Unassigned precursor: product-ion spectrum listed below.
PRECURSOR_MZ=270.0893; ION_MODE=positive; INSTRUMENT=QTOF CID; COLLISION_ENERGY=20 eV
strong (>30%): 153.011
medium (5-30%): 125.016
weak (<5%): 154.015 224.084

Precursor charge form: [M+H]+. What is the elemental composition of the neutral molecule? C13H16ClNO3. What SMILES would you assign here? c1ccc(Cl)c(C)c1C(=O)NC(C(=O)O)C(C)C.
